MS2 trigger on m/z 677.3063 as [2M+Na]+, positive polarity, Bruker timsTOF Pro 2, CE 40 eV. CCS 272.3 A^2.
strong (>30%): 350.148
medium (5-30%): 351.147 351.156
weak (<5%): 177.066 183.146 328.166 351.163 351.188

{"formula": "C18H21N3O3", "smiles": "CCCc1cc(C(=O)N2CC(C(=O)O)C(c3ccccc3)C2)[nH]n1"}
